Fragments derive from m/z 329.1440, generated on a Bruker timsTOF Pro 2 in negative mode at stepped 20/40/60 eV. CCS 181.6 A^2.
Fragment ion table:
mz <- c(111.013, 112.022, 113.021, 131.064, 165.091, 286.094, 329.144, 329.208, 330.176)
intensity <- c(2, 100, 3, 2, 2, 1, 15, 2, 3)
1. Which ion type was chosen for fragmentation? [M-H]-
2. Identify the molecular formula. C17H22N4OS
3. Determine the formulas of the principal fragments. 112.022 C5H6NS-
4. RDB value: 9
5. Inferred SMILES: c1cncc(C2C(CNC(=O)Nc3cscc3C)CCN2C)c1
